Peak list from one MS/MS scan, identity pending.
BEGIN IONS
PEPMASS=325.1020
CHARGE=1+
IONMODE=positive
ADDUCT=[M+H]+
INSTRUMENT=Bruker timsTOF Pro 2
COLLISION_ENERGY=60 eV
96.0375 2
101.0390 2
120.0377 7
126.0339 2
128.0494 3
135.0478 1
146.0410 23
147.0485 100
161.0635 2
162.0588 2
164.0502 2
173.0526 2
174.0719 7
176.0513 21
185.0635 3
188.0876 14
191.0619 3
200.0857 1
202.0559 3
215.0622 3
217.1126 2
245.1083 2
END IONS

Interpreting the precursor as [M+H]+ gives M = 325.1020 - 1.0073, i.e. 324.0947 Da.
Mass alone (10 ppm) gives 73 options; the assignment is C15H17FN2O3S, error +1.0 ppm, RDBE 8.
Key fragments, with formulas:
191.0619 C10H8FN2O+, loss of C5H10O2S
176.0513 C10H7FNO+, loss of C5H11NO2S
146.0410 C9H5FN+, loss of C6H13NO3S
128.0494 C9H6N+, loss of C6H12FNO3S
Fragments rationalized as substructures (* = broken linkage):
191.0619 *NC(=O)c1cnc2ccc(F)cc2c1
176.0513 *C(=O)c1cnc2ccc(F)cc2c1
146.0410 *c1cnc2ccc(F)cc2c1
128.0494 *c1ccc2ncc(*)cc2c1
With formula C15H17FN2O3S, the structure that explains the spectrum is c1nc2ccc(F)cc2cc1C(=O)NCC(C)(C)S(C)(=O)=O.
